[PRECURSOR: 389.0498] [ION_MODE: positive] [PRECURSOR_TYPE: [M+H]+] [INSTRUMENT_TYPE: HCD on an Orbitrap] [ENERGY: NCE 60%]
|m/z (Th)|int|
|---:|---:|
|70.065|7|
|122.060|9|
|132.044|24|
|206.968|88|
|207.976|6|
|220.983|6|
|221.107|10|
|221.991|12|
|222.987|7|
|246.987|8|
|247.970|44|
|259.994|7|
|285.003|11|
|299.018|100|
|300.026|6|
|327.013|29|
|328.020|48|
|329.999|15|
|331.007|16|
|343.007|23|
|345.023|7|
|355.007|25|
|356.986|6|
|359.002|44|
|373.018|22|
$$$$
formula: C18H17BrN2O3
smiles: COc1cc(Nc2ccnc3ccc(Br)cc23)cc(OC)c1OC
name: SGC-GAK-1
